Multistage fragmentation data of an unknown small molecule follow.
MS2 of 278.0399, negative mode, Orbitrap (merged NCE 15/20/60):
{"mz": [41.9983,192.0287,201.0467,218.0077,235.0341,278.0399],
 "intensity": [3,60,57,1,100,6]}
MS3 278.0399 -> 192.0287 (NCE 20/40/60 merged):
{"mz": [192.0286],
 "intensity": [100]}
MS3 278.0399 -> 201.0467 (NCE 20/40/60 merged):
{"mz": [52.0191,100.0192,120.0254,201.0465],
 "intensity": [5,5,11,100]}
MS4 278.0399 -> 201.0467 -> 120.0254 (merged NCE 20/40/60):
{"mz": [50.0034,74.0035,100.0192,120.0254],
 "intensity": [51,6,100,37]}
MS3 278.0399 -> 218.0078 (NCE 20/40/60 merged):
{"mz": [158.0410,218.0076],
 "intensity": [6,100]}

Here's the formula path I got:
C12H9FN3O2S- -(C2H2N2O2)-> C10H7FNS-
C12H9FN3O2S- -(CH4N2O)-> C11H5FNOS-
Which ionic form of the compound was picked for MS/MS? [M-H]-
What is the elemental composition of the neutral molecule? C12H10FN3O2S
Superclass/class: Organoheterocyclic compounds > Thiophenes > Thiophene carboxylic acids and derivatives
2D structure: c1(C(N)=O)cc(-c2ccc(F)cc2)sc1NC(N)=O
Can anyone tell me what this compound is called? TPCA-1
